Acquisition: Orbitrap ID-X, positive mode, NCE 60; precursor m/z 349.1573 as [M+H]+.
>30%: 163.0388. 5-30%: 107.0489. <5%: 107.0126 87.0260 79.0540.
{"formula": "C18H24N2O3S", "groups": "amide; tertiary amine; thioether; benzene ring", "smiles": "O=C(c1cccc2c1OCCO2)N1CCCN(C2CCSC2)CC1"}
